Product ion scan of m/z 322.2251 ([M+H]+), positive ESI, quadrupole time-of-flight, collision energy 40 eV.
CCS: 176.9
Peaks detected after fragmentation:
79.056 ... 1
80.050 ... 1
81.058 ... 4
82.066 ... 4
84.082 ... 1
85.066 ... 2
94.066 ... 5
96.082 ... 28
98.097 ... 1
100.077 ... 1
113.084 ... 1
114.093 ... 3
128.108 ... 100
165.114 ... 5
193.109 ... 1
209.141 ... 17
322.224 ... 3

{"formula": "C16H27N5O2", "smiles": "C1(CN(C)c2ccnc(N3CCOCC3)n2)CC(OC)CN1C"}
